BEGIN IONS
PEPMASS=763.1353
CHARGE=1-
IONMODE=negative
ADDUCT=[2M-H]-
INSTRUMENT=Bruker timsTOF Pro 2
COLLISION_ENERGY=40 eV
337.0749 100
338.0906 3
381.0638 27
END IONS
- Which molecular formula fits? C16H13F3N4O2S
- Can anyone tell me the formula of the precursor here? C32H25F6N8O4S2-
- Which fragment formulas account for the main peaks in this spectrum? 381.0638 C16H12F3N4O2S-
